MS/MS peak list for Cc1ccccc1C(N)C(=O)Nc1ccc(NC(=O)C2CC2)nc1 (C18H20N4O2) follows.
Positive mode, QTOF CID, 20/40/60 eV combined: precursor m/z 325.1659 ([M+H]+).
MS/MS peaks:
|#|mz|height|Annotation|
|---:|---:|---:|---:|
|1|167.0740|7||
|2|168.0815|12||
|3|178.0660|16||
|4|195.0923|44|C13H11N2+|
|5|197.0967|6||
|6|212.1192|47|C13H14N3+|
|7|240.1140|14|C14H14N3O+|
|8|262.1346|37|C17H16N3+|
|9|280.1452|100|C17H18N3O+|
|10|290.1296|11|C18H16N3O+|
|11|308.1401|41|C18H18N3O2+|
|12|325.1666|56|C18H21N4O2+|
